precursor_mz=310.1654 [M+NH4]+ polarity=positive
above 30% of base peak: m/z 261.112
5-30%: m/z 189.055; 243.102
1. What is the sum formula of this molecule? C16H20O5
2. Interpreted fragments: 261.112 C15H17O4+; 243.102 C15H15O3+; 189.055 C11H9O3+
3. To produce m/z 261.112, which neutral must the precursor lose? CH7NO
4. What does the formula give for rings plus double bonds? 7
5. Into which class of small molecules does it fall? Phenylpropanoids and polyketides / Coumarins and derivatives
6. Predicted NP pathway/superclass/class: Shikimates and Phenylpropanoids; Coumarins
7. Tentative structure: COc1ccc2ccc(=O)oc2c1CC(O)C(C)(C)OC
8. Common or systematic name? 8-(2-hydroxy-3-methoxy-3-methylbutyl)-7-methoxychromen-2-one
9. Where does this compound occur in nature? Murraya paniculata
10. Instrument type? Orbitrap ID-X
11. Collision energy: NCE 15%
